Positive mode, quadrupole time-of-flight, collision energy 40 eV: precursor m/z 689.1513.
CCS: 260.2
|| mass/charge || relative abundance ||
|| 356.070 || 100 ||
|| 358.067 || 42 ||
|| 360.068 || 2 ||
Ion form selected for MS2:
[2M+Na]+
Top-ranked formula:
C14H20ClNO4S
